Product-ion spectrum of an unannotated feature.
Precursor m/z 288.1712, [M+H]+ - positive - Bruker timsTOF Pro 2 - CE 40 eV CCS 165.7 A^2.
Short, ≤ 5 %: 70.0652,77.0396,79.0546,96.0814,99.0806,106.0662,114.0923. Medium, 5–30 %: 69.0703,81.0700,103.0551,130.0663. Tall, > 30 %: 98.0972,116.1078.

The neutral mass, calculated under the [M+H]+ assumption, is 288.1712 - 1.0073 = 287.1639 Da.
How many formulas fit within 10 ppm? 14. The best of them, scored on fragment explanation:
C9H21N9S -0.5 ppm, 92%
C16H21N3O2 +1.9 ppm, 100%
C9H18FN9O +7.3 ppm, 92%
Fragment-based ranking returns C16H21N3O2; error = +1.9 ppm, RDBE = 8.
Here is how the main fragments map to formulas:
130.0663 C9H8N+, loss of C7H14N2O2
116.1078 C6H14NO+, loss of C10H8N2O
103.0551 C8H7+, loss of C8H15N3O2
98.0972 C6H12N+, loss of C10H10N2O2
81.0700 C6H9+, loss of C10H13N3O2
Portions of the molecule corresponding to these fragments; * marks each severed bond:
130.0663 *CCc1cccc(C#N)c1
116.1078 *N1CCC(CO)CC1
103.0551 *CCc1cccc(*)c1
98.0972 *CC1CCN(*)CC1
The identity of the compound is N#Cc1cccc(CCNC(=O)N2CCC(CO)CC2)c1, formula C16H21N3O2.
Isomeric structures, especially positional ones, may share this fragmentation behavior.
